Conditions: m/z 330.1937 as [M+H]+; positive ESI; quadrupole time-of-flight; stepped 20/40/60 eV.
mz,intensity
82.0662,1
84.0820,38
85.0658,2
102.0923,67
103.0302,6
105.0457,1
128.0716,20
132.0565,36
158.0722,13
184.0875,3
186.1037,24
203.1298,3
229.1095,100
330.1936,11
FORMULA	C17H23N5O2
SMILES	N#Cc1ccc(N2CCC(NC(=O)N3CCCC(O)C3)CC2)nc1
